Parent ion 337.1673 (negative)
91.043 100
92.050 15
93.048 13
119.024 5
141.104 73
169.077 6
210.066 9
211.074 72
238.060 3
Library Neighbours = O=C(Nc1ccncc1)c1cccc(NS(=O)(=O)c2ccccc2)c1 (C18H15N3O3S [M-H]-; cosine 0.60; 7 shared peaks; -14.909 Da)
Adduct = [M-H]-
Neutral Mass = 338.1743
Formula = C19H22N4O2
Smiles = CN1CCCCC1C(=O)Nc1cccc(C(=O)Nc2ccccn2)c1
Instrument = Bruker timsTOF Pro 2
Collision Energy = 60 eV
Ccs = 196.0
